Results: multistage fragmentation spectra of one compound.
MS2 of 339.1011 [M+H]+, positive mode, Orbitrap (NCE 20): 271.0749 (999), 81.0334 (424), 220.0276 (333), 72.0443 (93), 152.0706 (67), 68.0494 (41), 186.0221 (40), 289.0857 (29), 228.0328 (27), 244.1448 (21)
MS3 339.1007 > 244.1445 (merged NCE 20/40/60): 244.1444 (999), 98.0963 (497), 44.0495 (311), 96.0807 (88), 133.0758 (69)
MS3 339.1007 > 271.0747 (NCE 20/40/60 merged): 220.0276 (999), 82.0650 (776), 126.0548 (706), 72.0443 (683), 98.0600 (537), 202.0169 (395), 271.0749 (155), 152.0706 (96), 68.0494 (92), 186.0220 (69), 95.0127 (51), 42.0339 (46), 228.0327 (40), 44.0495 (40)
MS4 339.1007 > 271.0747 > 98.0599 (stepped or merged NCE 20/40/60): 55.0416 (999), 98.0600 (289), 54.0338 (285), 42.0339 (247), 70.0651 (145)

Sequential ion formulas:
C15H19N2O5S+ -(C4H4O)-> C11H15N2O4S+ -(C6H7NO3S)-> C5H8NO+
Question: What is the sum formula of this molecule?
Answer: C15H18N2O5S
Question: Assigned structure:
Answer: CN(C)C(=O)c1ccc(S(=O)(=O)N(Cc2ccco2)C2CC2)o1
